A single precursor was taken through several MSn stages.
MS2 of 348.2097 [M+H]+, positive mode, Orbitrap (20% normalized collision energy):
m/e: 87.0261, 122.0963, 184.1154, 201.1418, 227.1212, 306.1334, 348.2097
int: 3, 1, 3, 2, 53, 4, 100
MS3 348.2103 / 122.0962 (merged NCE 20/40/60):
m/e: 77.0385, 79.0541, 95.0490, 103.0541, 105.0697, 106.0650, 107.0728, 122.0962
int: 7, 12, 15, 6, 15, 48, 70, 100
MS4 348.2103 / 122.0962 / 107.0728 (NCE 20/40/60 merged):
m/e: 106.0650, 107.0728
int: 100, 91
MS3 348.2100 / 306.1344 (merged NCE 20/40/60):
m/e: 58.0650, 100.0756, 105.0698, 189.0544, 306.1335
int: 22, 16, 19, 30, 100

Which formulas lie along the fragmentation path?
C19H30N3OS+, minus C11H18N2OS gives C8H12N+, minus CH3 gives C7H9N+
Which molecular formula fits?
C19H29N3OS
SMILES:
Cc1ccc(NC(=O)NCC2CCN(C3CCSC3)CC2)cc1C
